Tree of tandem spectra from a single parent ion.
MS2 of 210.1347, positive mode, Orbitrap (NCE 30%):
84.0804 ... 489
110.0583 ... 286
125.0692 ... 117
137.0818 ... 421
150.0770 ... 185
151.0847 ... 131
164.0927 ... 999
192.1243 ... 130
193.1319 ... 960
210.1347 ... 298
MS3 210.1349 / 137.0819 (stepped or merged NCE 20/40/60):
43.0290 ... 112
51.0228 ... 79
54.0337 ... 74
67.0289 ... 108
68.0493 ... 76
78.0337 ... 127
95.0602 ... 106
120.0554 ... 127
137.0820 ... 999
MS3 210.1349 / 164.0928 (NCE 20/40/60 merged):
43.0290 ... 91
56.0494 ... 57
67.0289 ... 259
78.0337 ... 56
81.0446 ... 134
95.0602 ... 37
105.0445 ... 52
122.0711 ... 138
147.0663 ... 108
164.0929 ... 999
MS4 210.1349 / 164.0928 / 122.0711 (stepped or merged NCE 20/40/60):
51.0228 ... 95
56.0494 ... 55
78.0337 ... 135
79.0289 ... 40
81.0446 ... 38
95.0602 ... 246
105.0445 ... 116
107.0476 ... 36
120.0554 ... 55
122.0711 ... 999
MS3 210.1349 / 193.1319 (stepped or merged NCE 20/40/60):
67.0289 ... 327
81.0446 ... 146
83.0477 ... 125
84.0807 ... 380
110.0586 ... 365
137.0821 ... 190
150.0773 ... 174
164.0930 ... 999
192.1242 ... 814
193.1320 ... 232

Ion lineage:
C9H16N5O+, minus C3H7NO gives C6H9N4+
C9H16N5O+, minus C2H6O gives C7H10N5+, minus CH2N2 gives C6H8N3+
C9H16N5O+, minus HO gives C9H15N5+
Q: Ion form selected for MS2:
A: [M+H]+
Q: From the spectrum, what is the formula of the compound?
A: C9H15N5O
Q: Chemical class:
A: Organic nitrogen compounds > Organonitrogen compounds > Amines
Q: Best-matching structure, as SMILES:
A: N=c1nc(N2CCCCC2)cc(N)n1O
Q: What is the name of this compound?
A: minoxidil
